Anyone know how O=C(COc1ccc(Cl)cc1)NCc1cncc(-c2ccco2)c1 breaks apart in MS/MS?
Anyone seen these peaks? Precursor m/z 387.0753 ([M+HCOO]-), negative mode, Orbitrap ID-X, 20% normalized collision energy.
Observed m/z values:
44.998	50
59.013	19	C2H3O2-
126.011	2
126.995	17
214.050	16	C12H8NO3-
283.063	40
341.069	100	C18H14ClN2O3-
